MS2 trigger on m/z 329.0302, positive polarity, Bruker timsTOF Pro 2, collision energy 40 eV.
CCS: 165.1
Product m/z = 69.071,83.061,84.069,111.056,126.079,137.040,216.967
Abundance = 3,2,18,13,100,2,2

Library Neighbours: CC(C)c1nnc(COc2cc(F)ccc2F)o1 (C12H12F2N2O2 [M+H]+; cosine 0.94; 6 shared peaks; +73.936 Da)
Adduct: [M+H]+
Formula: C13H14BrFN2O2
Fragments: 126.079 C6H10N2O+, 111.056 C5H7N2O+, 84.069 C4H8N2+
Groups: benzene ring; aryl fluoride; aryl bromide
Smiles: Cc1cc(F)cc(Br)c1OCc1nnc(C(C)C)o1
